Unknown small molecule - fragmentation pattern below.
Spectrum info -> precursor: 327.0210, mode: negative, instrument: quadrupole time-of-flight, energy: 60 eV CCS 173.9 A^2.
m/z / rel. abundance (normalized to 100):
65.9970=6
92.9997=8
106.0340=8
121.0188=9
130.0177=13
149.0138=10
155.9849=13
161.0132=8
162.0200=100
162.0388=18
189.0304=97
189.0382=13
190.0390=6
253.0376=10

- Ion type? [M-H]-
- What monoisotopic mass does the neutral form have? 328.0285
- Report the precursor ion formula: C13H12ClN2O4S-
- Which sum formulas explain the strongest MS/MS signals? 189.0304 C9H5N2O3-; 162.0200 C8H4NO3-; 155.9849 C6H3ClNO2-
- What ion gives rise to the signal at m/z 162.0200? C8H4NO3-
- Interpret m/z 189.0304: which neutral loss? C4H7ClOS
- Which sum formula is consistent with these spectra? C13H13ClN2O4S
- Note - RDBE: 8
- Contained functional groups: amide, lactam, thioether, benzene ring, aryl chloride
- SMILES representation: O=C(CN1CSCC1=O)Nc1cc2c(cc1Cl)OCCO2
